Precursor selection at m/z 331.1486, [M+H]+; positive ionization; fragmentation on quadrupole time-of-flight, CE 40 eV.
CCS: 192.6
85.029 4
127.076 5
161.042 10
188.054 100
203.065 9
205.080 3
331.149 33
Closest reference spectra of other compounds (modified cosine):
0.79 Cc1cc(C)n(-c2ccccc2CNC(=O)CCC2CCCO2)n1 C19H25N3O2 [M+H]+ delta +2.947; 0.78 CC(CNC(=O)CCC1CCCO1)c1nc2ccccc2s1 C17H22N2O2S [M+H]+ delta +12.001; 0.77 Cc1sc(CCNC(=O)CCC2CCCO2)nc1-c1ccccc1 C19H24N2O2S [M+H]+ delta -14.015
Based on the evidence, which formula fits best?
C18H22N2O2S
Annotated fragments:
203.065 C11H11N2S+; 188.054 C11H10NS+; 127.076 C7H11O2+
What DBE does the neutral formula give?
9
Structural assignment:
c1(C)ncsc1-c1ccc(CNC(=O)CCC2CCCO2)cc1
